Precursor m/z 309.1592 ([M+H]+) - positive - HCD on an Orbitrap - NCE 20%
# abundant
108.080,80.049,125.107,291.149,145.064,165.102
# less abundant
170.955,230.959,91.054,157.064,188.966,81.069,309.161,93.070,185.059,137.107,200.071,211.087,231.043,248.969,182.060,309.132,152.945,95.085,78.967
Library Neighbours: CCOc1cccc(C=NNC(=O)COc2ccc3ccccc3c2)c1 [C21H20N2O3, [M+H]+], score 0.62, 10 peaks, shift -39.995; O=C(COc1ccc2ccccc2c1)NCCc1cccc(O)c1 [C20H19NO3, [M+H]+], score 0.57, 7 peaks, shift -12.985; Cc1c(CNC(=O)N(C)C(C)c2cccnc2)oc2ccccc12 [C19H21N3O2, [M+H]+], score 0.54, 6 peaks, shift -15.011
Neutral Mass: 308.1525
Candidate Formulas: C19H20N2O2 (-1.8 ppm), C11H22ClFN6O (-2.7 ppm), C12H20N8S (-4.0 ppm), C14H23F3N2S (-4.8 ppm); 14 CHNOPSFCl formulas within 5 ppm
Formula: C19H20N2O2
Fragments: 291.149 C19H19N2O+, 145.064 C10H9O+, 125.107 C7H13N2+, 108.080 C7H10N+, 80.049 C5H6N+
Neutral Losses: H2O (water) to 291.149
Rdbe: 11
Groups: amide, benzene ring
Smiles: O=C(COc1ccc2ccccc2c1)NN=CC1CC=CCC1
